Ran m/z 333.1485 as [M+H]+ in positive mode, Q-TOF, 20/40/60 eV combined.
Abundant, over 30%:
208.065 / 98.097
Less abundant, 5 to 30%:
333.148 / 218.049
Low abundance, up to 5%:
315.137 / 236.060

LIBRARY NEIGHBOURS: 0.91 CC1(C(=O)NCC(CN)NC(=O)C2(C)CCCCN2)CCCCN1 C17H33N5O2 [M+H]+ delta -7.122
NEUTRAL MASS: 332.1404
CANDIDATE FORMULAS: C22H20O3 (-0.1 ppm), C13H22FN4O3P (-0.4 ppm), C17H21ClN4O (+2.5 ppm), C13H26ClFO6 (+3.1 ppm), C11H22F2N2O7 (+5.2 ppm); 58 CHNOPSFCl formulas within 10 ppm
FORMULA: C17H21ClN4O
RDBE: 9
SMILES: Cc1cc(NC(=O)C2CCCCCN2)nn1-c1cccc(Cl)c1
